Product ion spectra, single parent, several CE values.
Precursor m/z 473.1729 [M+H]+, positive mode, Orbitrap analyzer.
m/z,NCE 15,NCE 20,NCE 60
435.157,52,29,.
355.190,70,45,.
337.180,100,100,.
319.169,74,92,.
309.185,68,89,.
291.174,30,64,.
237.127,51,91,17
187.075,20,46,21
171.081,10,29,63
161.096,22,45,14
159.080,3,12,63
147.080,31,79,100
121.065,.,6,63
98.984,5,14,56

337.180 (C22H25O3+) dominates at low energy and 147.080 (C10H11O+) at high energy.
- Base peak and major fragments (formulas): 435.157 C22H28O7P+, 355.190 C22H27O4+, 337.180 C22H25O3+, 319.169 C22H23O2+, 309.185 C21H25O2+, 237.127 C17H17O+, 187.075 C12H11O2+, 171.081 C12H11O+
- Molecular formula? C22H30FO8P
- Proposed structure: CC1CC2C3CCC4=CC(=O)C=CC4(C)C3(F)C(O)CC2(C)C1(O)C(=O)COP(=O)(O)O
